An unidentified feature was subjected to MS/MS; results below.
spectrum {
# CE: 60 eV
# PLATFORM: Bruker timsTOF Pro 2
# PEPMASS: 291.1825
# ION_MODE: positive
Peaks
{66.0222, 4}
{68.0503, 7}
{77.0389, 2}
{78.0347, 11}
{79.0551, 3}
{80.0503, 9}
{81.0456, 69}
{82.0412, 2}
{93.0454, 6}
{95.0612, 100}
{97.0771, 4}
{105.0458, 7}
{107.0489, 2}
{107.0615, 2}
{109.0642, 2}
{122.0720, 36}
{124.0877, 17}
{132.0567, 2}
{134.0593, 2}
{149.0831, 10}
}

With [M+H]+ as the ion type, we get M = 291.1825 - 1.0073 = 290.1752.
Tolerance 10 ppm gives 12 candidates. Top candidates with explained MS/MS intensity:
C12H23FN4O3 -0.7 ppm, 98%
C15H22N4O2 +3.3 ppm, 100%
C8H19FN10O +8.6 ppm, 100%
Candidate C15H22N4O2 preferred (+3.3 ppm, RDBE 7); candidates such as C8H19FN10O achieve the same coverage only with more heteroatom kinds.
With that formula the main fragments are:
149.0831 C7H9N4+, loss of C8H14O2
124.0877 C6H10N3+, loss of C9H13NO2
122.0720 C6H8N3+, loss of C9H15NO2
95.0612 C5H7N2+, loss of C10H16N2O2
78.0347 C5H4N+, loss of C10H19N3O2
Substructure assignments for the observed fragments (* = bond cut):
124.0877 *c1cc(C)nc(NC)n1
122.0720 *c1cc(C)nc(NC)n1
95.0612 *c1cc(C)nc(*)n1
The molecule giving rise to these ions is CNc1nc(C)cc(C(=O)N2CCOC3CCCCC32)n1 (C15H22N4O2).
